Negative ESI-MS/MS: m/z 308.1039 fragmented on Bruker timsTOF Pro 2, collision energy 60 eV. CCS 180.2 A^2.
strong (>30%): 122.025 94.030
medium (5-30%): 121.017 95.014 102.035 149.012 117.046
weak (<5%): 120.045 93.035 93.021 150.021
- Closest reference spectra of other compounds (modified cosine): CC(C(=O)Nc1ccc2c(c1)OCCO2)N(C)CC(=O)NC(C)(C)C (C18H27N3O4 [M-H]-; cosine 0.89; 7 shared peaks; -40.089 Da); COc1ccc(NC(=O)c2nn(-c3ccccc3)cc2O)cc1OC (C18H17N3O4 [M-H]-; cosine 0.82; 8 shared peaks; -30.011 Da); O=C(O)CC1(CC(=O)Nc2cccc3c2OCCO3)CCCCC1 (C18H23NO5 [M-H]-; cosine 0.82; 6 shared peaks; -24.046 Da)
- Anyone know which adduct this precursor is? [M-H]-
- Molecular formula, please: C17H15N3O3
- Which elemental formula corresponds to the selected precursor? C17H14N3O3-
- Unsaturation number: 12
- Which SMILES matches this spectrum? N#Cc1cccc(NCC(=O)Nc2ccc3c(c2)OCCO3)c1
